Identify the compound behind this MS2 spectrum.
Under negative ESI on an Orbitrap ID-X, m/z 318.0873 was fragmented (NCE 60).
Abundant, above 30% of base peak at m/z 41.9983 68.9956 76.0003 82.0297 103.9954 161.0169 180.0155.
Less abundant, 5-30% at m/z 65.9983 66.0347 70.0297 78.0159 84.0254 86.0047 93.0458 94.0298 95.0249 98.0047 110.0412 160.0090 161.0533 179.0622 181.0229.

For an [M-H]- ion, the uncharged species has mass 318.0873 + 1.0073 = 319.0946 Da.
Got 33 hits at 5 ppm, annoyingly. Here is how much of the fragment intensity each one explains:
C13H13F4N3O2 +0.6 ppm, 100%
C14H17F3NO2P -1.0 ppm, 92%
C10H14F5N3O3 -3.0 ppm, 98%
C11H18F4NO3P -4.6 ppm, 93%
Fragment-based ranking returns C13H13F4N3O2; error = +0.6 ppm, RDBE = 7.
Here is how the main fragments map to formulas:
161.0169 C5H3F2N2O2-, loss of C8H9F2N
82.0297 C4H4NO-, loss of C9H8F4N2O
76.0003 C2F2N-, loss of C11H12F2N2O2
68.9956 CF3-, loss of C12H12FN3O2
41.9983 CNO-, loss of C12H12F4N2O; cyanate
Each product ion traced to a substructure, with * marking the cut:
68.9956 *C(F)(F)F
Taken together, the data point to O=C(CN1CCN(c2ccc(F)cc2)C1=O)NCC(F)(F)F (C13H13F4N3O2).
